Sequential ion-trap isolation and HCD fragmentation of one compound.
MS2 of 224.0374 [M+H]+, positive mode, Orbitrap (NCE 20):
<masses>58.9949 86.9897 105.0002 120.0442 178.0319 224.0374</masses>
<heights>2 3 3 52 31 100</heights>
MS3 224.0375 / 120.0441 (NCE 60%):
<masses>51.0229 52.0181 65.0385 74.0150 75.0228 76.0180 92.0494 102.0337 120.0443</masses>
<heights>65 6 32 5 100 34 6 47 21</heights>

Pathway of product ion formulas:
C10H10NO3S+, minus C3H4O2S gives C7H6NO+
1. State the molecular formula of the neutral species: C10H9NO3S
2. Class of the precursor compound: Organic acids and derivatives > Carboxylic acids and derivatives
3. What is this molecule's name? Dihydroaeruginoic acid
4. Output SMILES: N1=C(c2ccccc2O)SCC1C(=O)O
